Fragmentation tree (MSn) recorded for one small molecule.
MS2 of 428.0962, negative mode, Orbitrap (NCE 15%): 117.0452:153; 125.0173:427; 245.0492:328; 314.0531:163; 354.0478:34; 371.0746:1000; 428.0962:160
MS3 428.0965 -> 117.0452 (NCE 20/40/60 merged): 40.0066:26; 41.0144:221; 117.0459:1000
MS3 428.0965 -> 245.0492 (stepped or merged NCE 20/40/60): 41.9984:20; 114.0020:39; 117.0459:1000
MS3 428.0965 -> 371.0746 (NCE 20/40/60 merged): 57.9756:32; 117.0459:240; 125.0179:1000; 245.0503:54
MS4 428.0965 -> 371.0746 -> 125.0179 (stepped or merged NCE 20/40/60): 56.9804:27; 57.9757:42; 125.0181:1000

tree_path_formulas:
C18H18N7O2S2- -(C7H9N3OS)-> C11H9N4OS-
C18H18N7O2S2- -(C2H3NO)-> C16H15N6OS2- -(C11H10N4OS)-> C5H5N2S-
Identify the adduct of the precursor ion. [M-H]-
What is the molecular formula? C18H19N7O2S2
Best-matching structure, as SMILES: CNC(=O)NC(=O)CSc1nnc(CSc2ccc(C)nn2)n1-c1ccccc1
